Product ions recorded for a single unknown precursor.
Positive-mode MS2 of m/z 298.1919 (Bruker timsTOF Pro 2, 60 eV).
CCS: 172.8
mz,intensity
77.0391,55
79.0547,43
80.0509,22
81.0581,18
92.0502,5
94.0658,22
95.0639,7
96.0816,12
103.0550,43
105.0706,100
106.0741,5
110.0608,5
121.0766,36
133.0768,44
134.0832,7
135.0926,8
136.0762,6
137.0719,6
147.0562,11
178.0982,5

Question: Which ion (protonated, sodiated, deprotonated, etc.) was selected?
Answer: [M+H]+
Question: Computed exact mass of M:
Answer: 297.1841
Question: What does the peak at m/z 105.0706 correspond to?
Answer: C8H9+
Question: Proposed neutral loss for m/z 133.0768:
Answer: C10H15NO
Question: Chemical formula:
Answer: C18H23N3O
Question: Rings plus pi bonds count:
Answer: 9
Question: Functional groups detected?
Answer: amide, benzene ring, pyrimidine
Question: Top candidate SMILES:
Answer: Cc1ncc(C(=O)N(C)C(C)c2ccccc2)c(C(C)C)n1
